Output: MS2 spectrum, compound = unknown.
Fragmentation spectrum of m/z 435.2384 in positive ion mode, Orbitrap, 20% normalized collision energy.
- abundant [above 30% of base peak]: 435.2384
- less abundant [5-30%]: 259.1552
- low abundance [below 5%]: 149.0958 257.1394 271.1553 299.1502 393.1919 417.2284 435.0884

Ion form [M+H]+; neutral M computed as 435.2384 - 1.0073 = 434.2311.
53 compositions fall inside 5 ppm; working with C25H30N4O3 (-1.5 ppm; RDBE 13).
Top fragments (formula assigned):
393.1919 C22H25N4O3+, loss of propene (C3H6)
299.1502 C16H19N4O2+, loss of C9H12O
271.1553 C15H19N4O+, loss of C10H12O2
259.1552 C14H19N4O+, loss of C11H12O2
The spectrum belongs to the C25H30N4O3 compound CC(C)c1ccc(OCC(=O)N2CCC(c3nn(C)c(=O)n3-c3ccccc3)CC2)cc1.
